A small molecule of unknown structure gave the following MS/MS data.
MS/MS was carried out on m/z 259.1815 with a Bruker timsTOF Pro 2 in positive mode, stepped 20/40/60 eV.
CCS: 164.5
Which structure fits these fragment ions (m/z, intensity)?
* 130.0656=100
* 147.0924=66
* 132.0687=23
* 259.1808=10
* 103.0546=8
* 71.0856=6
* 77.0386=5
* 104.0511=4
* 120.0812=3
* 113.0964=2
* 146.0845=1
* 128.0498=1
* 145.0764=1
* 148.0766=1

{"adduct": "[M+H]+", "formula": "C16H22N2O", "smiles": "CCC(C)(C)CC(=O)Nc1c(C)[nH]c2ccccc12"}
